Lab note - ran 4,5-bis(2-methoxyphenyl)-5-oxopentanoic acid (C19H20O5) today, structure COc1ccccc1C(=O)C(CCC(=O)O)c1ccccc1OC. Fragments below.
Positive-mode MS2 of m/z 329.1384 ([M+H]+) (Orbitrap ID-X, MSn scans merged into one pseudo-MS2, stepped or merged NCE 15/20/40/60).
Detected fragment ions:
strong (>30%): 265.122 [C18H17O2+] 250.099 [C17H14O2+] 175.075 [C11H11O2+] 135.044 [C8H7O2+] 147.080 [C10H11O+]
medium (5-30%): 207.080 [C15H11O+] 91.054 [C7H7+] 311.128 [C19H19O4+] 218.073 [C16H10O+] 189.070 [C15H9+] 115.054 [C9H7+] 235.075 [C16H11O2+] 131.049 [C9H7O+] 219.080 [C16H11O+] 234.104 [C17H14O+] 190.078 [C15H10+]
